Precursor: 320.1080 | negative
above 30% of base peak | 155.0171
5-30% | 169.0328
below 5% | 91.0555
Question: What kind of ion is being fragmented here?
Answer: [M-H]-
Question: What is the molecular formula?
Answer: C15H19N3O3S
Question: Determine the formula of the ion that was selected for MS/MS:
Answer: C15H18N3O3S-
Question: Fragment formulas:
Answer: 169.0328 C8H9O2S-, 155.0171 C7H7O2S-
Question: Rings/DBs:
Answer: 8
Question: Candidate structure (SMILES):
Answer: Cc1ccc(S(=O)(=O)CC(C)NC(=O)c2ccnn2C)cc1
Question: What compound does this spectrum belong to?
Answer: 1-methyl-N-[1-(4-methylbenzenesulfonyl)propan-2-yl]-1H-pyrazole-5-carboxamide
Question: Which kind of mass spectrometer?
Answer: Bruker timsTOF Pro 2
Question: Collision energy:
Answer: 20 eV
Question: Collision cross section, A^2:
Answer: 167.3
